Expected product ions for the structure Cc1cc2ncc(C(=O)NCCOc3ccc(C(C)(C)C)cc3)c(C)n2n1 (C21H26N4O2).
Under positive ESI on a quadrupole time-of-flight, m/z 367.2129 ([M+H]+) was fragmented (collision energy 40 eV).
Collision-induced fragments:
    m/z (Th)     Height %        label
    119.0603            2
    146.0718           10      C8H8N3+
    161.0950            2     C11H13O+
    164.0824            4
    174.0669          100     C9H8N3O+
    203.0929            4   C10H11N4O+
    217.1090            7   C11H13N4O+
Ion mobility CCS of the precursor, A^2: 189.2
